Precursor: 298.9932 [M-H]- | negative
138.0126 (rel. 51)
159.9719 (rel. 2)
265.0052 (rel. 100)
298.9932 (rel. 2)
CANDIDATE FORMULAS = C11H10Cl2N4S (+0.5 ppm), C17HF5 (+2.1 ppm), C11H6F2N2O4S (-3.9 ppm); 36 CHNOPSFCl formulas within 5 ppm
FORMULA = C11H10Cl2N4S
FRAGMENTS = 265.0052 C11H7Cl2N4-, 138.0126 C5H4N3S-
RDBE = 8
SMILES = Cc1cc2n(n1)SC(Nc1cc(Cl)ccc1Cl)N2
INSTRUMENT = Orbitrap ID-X
COLLISION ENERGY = NCE 20%
